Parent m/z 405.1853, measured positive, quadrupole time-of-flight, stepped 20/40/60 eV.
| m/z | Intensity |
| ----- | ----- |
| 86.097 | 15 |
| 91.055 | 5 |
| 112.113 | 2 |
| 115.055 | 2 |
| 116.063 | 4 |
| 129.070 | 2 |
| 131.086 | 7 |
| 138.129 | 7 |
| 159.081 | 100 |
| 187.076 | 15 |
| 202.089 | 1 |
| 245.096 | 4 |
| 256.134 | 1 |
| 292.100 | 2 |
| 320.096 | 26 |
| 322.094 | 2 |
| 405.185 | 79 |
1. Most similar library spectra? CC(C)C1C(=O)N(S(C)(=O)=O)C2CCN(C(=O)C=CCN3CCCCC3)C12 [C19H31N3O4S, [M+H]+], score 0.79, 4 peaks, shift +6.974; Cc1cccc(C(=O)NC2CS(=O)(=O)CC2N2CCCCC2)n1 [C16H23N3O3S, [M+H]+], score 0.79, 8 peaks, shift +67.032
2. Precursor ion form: [M+H]+
3. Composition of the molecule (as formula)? C21H28N2O4S
4. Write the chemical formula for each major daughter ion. 320.096 C16H18NO4S+; 187.076 C12H11O2+; 159.081 C11H11O+; 131.086 C10H11+; 86.097 C5H12N+
5. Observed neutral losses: C5H11N (piperidine) to 320.096
6. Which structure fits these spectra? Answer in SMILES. c1cc(C)c(C)c2occ(CC(=O)NC3CS(=O)(=O)CC3N3CCCCC3)c12
